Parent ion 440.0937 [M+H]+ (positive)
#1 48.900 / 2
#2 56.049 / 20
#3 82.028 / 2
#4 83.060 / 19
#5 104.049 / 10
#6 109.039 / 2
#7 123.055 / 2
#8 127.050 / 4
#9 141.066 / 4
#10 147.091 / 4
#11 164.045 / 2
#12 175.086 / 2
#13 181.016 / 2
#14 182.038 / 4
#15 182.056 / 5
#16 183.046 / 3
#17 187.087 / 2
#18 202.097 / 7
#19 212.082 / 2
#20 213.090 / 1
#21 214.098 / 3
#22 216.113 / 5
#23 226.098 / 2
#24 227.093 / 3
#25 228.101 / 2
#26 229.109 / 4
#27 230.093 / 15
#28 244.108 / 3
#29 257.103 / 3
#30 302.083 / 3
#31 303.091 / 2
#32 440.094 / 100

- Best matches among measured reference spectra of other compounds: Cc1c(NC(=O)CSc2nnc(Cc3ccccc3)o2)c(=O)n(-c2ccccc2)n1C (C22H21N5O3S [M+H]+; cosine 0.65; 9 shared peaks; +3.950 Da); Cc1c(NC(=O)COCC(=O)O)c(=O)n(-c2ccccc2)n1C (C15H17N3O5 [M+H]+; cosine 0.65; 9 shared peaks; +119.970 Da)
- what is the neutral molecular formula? C21H18ClN5O2S
- Putative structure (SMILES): c1ccccc1-n1c(=O)c(N=C2SCC(=O)N2N=Cc2ccccc2Cl)c(C)n1C
- Which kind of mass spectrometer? Orbitrap ID-X
- Which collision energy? NCE 20/45/60 merged
